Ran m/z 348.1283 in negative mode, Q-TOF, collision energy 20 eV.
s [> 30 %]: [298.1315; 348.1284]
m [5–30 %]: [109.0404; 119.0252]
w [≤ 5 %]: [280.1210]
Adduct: [M-H]-
Molecular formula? C16H17F2N5O2
What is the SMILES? O=C(Nc1ncccc1OC(F)F)C1CCN(c2cnccn2)CC1
